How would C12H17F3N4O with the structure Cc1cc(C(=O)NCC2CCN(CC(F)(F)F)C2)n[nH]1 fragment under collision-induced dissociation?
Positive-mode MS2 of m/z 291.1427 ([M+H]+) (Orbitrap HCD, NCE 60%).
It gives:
m/z | height
53.039 | 83
54.034 | 36
55.054 | 93
67.054 | 40
83.060 | 83
92.030 | 39
95.060 | 95
109.040 | 999
110.021 | 79
111.055 | 170
112.037 | 88
122.071 | 21
138.052 | 48
164.068 | 88
166.084 | 151
